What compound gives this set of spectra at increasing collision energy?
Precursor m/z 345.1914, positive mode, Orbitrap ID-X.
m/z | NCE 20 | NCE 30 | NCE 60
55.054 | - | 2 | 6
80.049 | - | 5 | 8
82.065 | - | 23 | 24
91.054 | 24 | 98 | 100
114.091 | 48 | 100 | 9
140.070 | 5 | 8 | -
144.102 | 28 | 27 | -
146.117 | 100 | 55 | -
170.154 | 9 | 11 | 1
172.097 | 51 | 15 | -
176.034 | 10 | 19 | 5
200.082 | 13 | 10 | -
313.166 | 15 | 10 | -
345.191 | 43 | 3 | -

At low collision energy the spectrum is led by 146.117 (C7H16NO2+); at high energy, 91.054 (C7H7+) takes over.
Ion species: [M+H]+
Product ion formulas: 313.166 C17H21N4O2+, 200.082 C11H10N3O+, 172.097 C8H14NO3+, 146.117 C7H16NO2+, 144.102 C7H14NO2+, 114.091 C6H12NO+, 91.054 C7H7+, 82.065 C5H8N+
Assigned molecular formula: C18H24N4O3
Structure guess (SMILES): C(c1ccccc1)n1cc(NC(=O)N2CC(OC)CC2COC)cn1
